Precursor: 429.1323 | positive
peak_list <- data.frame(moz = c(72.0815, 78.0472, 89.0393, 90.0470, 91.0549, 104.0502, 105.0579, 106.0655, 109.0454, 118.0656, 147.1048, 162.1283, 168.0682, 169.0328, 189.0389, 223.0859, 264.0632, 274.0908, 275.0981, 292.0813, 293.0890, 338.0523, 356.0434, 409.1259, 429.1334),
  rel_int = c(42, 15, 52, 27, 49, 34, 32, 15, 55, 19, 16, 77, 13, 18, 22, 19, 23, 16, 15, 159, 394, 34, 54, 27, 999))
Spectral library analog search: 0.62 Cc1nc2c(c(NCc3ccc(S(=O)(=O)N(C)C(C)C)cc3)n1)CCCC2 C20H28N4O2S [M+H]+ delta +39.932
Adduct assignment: [M+H]+
State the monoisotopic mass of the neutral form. 428.1242
Molecular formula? C17H19F3N6O2S
Precursor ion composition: C17H20F3N6O2S+
Structure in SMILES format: CCN(CC)S(=O)(=O)c1ccc(CNc2ccc3nnc(C(F)(F)F)n3n2)cc1
Name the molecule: N,N-diethyl-4-({[3-(trifluoromethyl)-[1,2,4]triazolo[4,3-b]pyridazin-6-yl]amino}methyl)benzene-1-sulfonamide
Which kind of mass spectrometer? Bruker timsTOF Pro 2
CE: stepped 20/40/60 eV
Collision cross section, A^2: 205.8
